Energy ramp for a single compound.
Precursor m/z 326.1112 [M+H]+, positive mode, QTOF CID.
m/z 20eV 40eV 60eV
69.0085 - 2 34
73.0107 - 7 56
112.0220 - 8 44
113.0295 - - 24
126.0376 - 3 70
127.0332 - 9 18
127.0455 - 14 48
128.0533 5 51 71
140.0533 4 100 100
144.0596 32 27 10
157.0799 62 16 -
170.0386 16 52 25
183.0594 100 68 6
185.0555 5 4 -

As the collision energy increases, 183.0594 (C8H11N2OS+) gives way to 140.0533 (C7H10NS+) as the dominant ion.
Suggest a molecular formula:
C13H19N5OS2
Report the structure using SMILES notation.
C(=O)(NCC(C)c1ncc(C)s1)Nc1nnc(CCC)s1
